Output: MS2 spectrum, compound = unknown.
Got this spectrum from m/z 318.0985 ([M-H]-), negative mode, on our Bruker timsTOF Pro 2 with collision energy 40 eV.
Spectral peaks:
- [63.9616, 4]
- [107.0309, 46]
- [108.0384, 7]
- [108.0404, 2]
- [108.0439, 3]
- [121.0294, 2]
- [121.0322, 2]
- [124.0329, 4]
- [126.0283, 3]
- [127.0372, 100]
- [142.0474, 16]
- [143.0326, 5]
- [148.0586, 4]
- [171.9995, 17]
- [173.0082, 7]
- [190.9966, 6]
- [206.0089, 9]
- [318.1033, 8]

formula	C14H19F2NO3S
smiles	Cc1cc(F)c(S(=O)(=O)NC(C)CC2CCOC2)cc1F
